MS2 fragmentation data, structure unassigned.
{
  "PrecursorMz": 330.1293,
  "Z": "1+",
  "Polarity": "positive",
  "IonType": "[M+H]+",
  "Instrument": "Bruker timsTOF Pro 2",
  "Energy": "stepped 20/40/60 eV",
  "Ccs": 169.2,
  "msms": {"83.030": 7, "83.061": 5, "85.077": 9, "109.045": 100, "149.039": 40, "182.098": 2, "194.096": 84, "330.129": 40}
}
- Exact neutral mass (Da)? 329.1209
- Which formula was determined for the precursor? C14H21FN3O3S+
- Key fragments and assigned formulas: 109.045 C7H6F+, 85.077 C4H9N2+, 83.061 C4H7N2+
- Propose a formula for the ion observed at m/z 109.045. C7H6F+
- Going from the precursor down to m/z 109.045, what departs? C7H15N3O3S
- What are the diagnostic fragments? 109.045 = fluorobenzyl
- State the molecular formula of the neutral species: C14H20FN3O3S
- Rings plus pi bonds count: 6
- Key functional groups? amide; sulfonamide; benzene ring; piperazine; aryl fluoride
- Suggested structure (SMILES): CN(C)S(=O)(=O)N1CCN(C(=O)Cc2ccccc2F)CC1
